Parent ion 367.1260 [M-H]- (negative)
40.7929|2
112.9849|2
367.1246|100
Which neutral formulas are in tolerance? C26H21Cl (+0.3 ppm), C21H18F2N2O2 (-1.0 ppm), C16H24N4O2S2 (-2.2 ppm); 51 CHNOPSFCl formulas within 5 ppm. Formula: C21H18F2N2O2. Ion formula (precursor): C21H17F2N2O2-. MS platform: Orbitrap ID-X. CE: NCE 20.
